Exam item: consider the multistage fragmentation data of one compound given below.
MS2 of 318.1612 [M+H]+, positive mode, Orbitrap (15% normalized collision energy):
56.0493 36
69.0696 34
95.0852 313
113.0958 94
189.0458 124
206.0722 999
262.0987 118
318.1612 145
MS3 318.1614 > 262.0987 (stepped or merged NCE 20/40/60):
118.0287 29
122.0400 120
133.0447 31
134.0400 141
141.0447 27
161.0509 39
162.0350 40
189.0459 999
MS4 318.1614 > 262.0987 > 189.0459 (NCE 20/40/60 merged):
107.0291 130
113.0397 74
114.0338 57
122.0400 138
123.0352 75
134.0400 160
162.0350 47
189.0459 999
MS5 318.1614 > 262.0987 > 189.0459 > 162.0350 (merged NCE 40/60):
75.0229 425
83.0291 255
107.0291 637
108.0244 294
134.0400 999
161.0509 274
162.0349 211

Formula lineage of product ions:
C17H21FN3O2+ -(C4H8)-> C13H13FN3O2+ -(C3H7NO)-> C10H6FN2O+ -(CHN)-> C9H5FNO+
Q: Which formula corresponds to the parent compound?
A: C17H20FN3O2
Q: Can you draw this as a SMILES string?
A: CC1(C)CC(NC(=O)c2cnn(-c3ccccc3F)c2)CCO1
